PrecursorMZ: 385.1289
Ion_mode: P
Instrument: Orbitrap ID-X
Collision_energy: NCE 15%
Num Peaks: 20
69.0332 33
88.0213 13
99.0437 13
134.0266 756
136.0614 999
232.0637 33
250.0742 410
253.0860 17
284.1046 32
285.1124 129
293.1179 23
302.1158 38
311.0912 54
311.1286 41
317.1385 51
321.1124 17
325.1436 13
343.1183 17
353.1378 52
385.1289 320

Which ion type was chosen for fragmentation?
[M+H]+
Exact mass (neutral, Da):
384.1216
Anyone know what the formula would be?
C14H20N6O5S
Characteristic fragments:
136.0614 = protonated adenine
Classification:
5-deoxyribonucleosides / 5-deoxy-5-thionucleosides
Natural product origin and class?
Carbohydrates / Nucleosides / Purine nucleos(t)ides
Does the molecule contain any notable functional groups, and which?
carboxylic acid; alcohol; primary amine; thioether; imidazole; pyrimidine
Give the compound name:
S-adenosylhomocysteine
Any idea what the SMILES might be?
O1C(CSCCC(N)C(=O)O)C(O)C(O)C1n1cnc2c(N)ncnc21
